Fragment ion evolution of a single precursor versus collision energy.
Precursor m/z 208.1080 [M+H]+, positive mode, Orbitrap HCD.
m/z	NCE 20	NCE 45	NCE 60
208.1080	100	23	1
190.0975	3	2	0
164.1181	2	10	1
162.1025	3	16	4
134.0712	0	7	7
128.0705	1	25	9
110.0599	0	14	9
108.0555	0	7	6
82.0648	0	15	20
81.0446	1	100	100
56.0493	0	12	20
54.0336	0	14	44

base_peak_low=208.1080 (C10H14N3O2+); base_peak_high=81.0446 (C4H5N2+)
Fragment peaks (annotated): 162.1025 C9H12N3+; 128.0705 C6H10NO2+; 110.0599 C6H8NO+; 82.0648 C5H8N+; 81.0446 C4H5N2+; 56.0493 C3H6N+; 54.0336 C3H4N+. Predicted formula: C10H13N3O2. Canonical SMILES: O=C(O)C1CCCN(c2cnccn2)C1.
